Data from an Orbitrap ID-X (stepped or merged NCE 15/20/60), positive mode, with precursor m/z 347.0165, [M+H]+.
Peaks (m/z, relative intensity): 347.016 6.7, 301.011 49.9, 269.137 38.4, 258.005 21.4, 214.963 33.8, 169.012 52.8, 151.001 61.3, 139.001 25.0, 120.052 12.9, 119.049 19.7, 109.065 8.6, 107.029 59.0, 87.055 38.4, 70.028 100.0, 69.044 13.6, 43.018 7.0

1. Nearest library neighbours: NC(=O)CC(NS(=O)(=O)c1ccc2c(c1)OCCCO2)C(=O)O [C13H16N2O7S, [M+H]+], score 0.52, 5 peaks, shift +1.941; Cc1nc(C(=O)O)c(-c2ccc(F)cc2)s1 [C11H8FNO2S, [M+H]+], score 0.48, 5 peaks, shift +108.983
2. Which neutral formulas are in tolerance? C12H11FN2O5S2 (-0.3 ppm), C12H11O10P (+0.7 ppm), C9H12FO11P (-2.6 ppm), C11H6F3N4O4P (+3.9 ppm), C17H9Cl2FN2O (+4.7 ppm); 71 CHNOPSFCl formulas within 5 ppm
3. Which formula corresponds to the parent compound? C12H11FN2O5S2
4. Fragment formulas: 301.011 C11H10FN2O3S2+; 258.005 C10H9FNO2S2+; 214.963 C8H4FO2S2+; 151.001 C8H4FS+; 87.055 C3H7N2O+; 70.028 C3H4NO+; 69.044 C3H5N2+; 43.018 C2H3O+
5. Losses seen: CH2O2 (formic acid (or H2O + CO)) to 301.011
6. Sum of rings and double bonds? 8
7. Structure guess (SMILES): NC(=O)CC(NS(=O)(=O)c1cc2cc(F)ccc2s1)C(=O)O
